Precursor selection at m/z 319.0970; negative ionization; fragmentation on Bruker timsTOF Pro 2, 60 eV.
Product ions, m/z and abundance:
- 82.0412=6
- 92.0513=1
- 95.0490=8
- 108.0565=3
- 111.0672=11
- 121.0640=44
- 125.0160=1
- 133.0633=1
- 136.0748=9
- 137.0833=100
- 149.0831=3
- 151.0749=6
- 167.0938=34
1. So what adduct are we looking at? [M-H]-
2. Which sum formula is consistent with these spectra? C15H17ClN4O2
3. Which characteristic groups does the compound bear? amide, benzene ring, aryl chloride
4. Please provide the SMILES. O=C(Cc1ccc(Cl)cc1)NCc1nnc(C2CCCO2)[nH]1
